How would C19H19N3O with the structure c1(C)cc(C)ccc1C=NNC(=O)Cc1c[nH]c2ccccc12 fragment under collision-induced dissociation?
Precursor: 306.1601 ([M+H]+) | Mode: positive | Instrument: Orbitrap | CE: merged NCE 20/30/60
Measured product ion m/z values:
dominant, >30%:
306.1603 [C19H20N3O+], 149.1073 [C9H13N2+], 130.0651 [C9H8N+]
intermediate, 5-30%:
175.0868 [C10H11N2O+], 173.0711 [C10H9N2O+], 158.0601 [C10H8NO+], 145.0760 [C9H9N2+], 134.0964 [C9H12N+], 132.0807 [C9H10N+], 118.0649 [C8H8N+], 117.0571 [C8H7N+], 105.0697 [C8H9+]
